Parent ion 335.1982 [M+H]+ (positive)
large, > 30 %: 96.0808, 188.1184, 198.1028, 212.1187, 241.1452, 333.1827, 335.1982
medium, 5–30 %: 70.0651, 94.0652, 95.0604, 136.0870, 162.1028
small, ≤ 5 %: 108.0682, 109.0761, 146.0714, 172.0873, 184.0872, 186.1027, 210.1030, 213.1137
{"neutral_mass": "334.1906", "formula": "C19H22N6", "groups": "tertiary amine; benzene ring; piperidine; pyrimidine", "smiles": "Cc1ccnc(CN2CCC(c3nc(-c4ccccc4)n[nH]3)CC2)n1", "instrument": "Orbitrap ID-X", "collision_energy": "45% (normalized)"}
